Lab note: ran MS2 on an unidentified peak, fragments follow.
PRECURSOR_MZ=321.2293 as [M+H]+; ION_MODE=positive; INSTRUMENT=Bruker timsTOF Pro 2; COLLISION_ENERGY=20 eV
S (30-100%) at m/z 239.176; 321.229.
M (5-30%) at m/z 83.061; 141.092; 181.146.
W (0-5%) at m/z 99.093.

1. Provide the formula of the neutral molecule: C17H28N4O2
2. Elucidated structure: CN1CCN(C(=O)CCC2CCCCO2)CC1c1nccn1C
